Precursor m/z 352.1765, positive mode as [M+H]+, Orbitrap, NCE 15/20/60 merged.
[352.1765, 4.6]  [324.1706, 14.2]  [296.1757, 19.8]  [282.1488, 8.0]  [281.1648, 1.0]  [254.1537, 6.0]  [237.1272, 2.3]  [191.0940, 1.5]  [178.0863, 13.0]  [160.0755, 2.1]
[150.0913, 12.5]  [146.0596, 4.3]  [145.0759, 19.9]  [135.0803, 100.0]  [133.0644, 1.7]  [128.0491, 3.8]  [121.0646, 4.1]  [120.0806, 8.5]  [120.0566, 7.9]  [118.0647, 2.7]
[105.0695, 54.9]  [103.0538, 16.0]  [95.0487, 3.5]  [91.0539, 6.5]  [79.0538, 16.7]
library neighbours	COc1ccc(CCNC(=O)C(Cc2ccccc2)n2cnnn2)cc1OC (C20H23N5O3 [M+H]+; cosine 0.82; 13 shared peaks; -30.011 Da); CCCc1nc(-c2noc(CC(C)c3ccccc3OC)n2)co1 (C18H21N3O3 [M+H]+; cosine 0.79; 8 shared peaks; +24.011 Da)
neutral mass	351.1695
formula	C19H21N5O2
diagnostic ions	121.0646 = methoxybenzyl; 91.0539 = benzyl/tropylium
groups	amide, methoxy, benzene ring
smiles	COc1ccc(CCNC(=O)C(Cc2ccccc2)n2cnnn2)cc1
